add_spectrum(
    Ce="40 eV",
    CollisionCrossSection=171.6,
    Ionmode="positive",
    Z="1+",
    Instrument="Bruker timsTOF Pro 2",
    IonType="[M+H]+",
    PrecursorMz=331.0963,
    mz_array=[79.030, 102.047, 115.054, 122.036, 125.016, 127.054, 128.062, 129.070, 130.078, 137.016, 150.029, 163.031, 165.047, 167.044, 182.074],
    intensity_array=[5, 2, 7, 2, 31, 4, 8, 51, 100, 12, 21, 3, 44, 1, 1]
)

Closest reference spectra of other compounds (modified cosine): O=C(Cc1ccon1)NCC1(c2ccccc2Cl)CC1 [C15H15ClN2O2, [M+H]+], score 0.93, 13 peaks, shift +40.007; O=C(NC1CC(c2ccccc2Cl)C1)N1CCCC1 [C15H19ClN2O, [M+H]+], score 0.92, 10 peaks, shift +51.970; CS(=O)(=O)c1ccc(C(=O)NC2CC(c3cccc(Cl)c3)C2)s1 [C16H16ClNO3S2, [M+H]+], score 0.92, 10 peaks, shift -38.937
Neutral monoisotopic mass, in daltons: 330.0884
Assigned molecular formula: C16H15ClN4O2
Characteristic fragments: 125.016 = chlorobenzyl
Report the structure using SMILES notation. NC(=O)c1nccnc1C(=O)NCC1(c2ccccc2Cl)CC1
